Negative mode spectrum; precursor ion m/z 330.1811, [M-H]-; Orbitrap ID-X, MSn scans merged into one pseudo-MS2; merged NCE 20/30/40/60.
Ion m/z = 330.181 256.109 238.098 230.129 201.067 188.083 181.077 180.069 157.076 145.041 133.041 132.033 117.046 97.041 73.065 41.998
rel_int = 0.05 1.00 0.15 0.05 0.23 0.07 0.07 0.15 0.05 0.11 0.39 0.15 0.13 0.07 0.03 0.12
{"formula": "C18H25N3O3", "precursor_ion": "C18H24N3O3-", "smiles": "CC(C)(C)OC(=O)N1CC(Nc2ccccc2NC(=O)C2CC2)C1"}
